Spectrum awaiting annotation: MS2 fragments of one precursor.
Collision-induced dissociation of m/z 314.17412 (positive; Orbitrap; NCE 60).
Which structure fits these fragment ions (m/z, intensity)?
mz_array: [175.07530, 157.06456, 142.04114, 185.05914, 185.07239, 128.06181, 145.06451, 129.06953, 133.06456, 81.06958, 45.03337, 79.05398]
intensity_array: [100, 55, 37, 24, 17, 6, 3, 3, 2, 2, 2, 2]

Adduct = [M+H]+
Neutral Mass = 313.1678
Precursor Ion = C19H24NO3+
Fragments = 185.05914 C12H9O2+; 157.06456 C11H9O+; 142.04114 C10H6O+; 128.06181 C10H8+
Formula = C19H23NO3
Rdbe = 9
Groups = amide; methoxy; benzene ring; piperidine
Smiles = c12cc(OC)ccc1ccc(C(=O)N1CCC(COC)CC1)c2
